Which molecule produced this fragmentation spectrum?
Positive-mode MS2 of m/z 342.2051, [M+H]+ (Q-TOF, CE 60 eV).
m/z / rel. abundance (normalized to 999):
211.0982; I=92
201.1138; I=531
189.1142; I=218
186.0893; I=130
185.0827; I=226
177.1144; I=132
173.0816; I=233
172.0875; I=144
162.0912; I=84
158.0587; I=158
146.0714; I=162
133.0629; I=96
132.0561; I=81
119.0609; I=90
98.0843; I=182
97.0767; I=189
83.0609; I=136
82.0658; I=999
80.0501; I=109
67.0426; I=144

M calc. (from [M+H]+): 342.2051 - 1.0073 = 341.1978 Da
A 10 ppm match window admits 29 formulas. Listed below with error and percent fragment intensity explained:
C17H23N7O +4.1 ppm, 100%
C18H28FNO4 -7.1 ppm, 76%
C16H27N3O5 +8.1 ppm, 91%
C14H29F2N3O2S +8.7 ppm, 73%
Most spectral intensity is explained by C17H23N7O; it sits at +4.1 ppm with RDBE 10.
Top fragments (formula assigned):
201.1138 C11H13N4+, loss of C6H11N3O
189.1142 C10H13N4+, loss of C7H11N3O
185.0827 C10H9N4+, loss of C7H15N3O
173.0816 C9H9N4+, loss of C8H15N3O
82.0658 C5H8N+, loss of C12H16N6O
Bond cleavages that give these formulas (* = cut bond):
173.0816 *N(*)c1nnc(CC)c(CC)c1C#N
Everything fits CCc1nnc(N2CCN(C)C(c3nc(C)no3)C2)c(C#N)c1CC, a C17H23N7O molecule.
